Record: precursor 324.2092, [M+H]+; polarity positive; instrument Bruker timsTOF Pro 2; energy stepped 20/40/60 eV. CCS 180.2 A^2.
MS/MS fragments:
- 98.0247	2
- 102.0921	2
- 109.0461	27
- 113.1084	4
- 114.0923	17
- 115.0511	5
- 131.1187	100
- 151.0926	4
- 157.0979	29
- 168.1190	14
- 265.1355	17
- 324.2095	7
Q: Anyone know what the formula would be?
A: C17H26FN3O2
Q: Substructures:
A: amide; urea; benzene ring; aryl fluoride
Q: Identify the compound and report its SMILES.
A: CC(C)NC(=O)CCNC(=O)NCC(C)(C)c1ccccc1F
Q: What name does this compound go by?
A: 3-({[2-(2-fluorophenyl)-2-methylpropyl]carbamoyl}amino)-N-(propan-2-yl)propanamide
